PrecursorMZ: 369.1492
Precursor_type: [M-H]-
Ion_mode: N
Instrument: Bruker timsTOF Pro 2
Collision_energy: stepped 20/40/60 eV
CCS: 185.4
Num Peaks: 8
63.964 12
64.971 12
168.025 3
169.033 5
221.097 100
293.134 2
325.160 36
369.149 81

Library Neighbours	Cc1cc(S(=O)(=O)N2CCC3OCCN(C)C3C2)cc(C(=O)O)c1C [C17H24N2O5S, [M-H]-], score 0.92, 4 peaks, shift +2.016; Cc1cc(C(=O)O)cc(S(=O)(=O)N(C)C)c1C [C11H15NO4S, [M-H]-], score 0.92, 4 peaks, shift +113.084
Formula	C17H26N2O5S
Smiles	c1c(C)c(C(=O)O)cc(S(=O)(=O)N(C)CC2CC(OC)CN2C)c1C
